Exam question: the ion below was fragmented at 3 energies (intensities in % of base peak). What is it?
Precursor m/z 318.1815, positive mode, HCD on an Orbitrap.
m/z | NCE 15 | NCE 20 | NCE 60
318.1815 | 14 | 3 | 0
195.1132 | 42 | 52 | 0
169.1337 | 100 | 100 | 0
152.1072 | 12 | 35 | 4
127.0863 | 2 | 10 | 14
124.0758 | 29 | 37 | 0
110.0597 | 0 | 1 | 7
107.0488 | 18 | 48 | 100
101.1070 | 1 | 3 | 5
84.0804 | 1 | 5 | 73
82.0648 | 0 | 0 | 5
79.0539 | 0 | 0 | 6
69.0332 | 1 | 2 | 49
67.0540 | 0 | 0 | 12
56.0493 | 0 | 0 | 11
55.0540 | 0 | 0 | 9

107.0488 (C7H7O+) becomes the base peak at high energy, while 169.1337 (C9H17N2O+) holds that role at low energy.
Question: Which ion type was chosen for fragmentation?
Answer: [M+H]+
Question: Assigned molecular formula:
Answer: C17H23N3O3
Question: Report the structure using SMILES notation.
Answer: O=C(NCc1cccc(O)c1)NC1CCN(C(=O)C2CC2)CC1
